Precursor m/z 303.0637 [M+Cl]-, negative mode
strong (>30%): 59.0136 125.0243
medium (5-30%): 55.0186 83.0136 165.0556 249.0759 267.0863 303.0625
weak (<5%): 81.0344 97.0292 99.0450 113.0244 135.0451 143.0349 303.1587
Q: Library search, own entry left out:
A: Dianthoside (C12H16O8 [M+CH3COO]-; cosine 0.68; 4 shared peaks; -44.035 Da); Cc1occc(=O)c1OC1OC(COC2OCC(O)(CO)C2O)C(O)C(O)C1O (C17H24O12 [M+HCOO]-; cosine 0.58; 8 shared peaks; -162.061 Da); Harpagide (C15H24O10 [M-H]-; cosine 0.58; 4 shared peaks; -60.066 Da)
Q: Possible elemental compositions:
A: C13H16O6 (-1.5 ppm), C12H11F3N4 (+2.7 ppm), C11H16ClF3N2 (-4.1 ppm); 12 CHNOPSFCl formulas within 5 ppm
Q: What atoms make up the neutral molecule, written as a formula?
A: C13H16O6
Q: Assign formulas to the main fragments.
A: 125.0243 C6H5O3-; 83.0136 C4H3O2-; 59.0136 C2H3O2-
Q: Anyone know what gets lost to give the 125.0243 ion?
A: C7H11ClO3
Q: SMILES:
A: O=C1CC(O)C(C(O)C(O)C(O)c2ccccc2)O1
Q: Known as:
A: (4R,5S)-4-hydroxy-5-[(1S,2R,3R)-1,2,3-trihydroxy-3-phenylpropyl]oxolan-2-one
Q: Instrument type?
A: Orbitrap ID-X
Q: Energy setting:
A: stepped or merged NCE 15/20/60
